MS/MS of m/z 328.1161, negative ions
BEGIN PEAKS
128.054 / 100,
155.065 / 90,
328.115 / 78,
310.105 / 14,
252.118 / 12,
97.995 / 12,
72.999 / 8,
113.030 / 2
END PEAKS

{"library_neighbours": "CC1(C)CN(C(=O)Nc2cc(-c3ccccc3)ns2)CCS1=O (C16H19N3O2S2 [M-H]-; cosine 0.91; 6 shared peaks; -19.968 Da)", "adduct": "[M-H]-", "formula": "C14H23N3O2S2", "smiles": "CC(C)Cc1cnc(NC(=O)N2CCS(=O)C(C)(C)C2)s1", "instrument": "Bruker timsTOF Pro 2", "collision_energy": "20/40/60 eV combined", "ccs": "185.2"}
